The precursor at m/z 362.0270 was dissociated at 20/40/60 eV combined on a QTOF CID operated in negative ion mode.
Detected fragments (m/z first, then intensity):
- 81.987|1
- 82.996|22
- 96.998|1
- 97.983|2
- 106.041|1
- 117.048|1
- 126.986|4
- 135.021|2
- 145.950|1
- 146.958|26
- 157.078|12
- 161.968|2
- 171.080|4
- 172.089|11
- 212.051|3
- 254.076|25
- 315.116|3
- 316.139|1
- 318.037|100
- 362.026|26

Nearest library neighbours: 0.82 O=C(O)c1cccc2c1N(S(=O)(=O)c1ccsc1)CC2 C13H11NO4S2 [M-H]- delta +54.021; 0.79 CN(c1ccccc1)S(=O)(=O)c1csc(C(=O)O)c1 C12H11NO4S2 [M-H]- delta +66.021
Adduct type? [M-H]-
Neutral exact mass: 363.0347
Formula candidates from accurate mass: C15H13N3O4S2 (-1.3 ppm), C13H7F2N7O2S (-2.0 ppm), C12H14FN3O5S2 (-4.4 ppm), C9H15F2N3O6S2 (-7.6 ppm), C11H13N3O9S (-8.2 ppm); 138 CHNOPSFCl formulas within 10 ppm
Elemental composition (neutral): C15H13N3O4S2
Report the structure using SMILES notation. Cc1cc(NS(=O)(=O)c2ccc(C(=O)O)s2)nn1-c1ccccc1
So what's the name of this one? 5-[(5-methyl-1-phenyl-1H-pyrazol-3-yl)sulfamoyl]thiophene-2-carboxylic acid
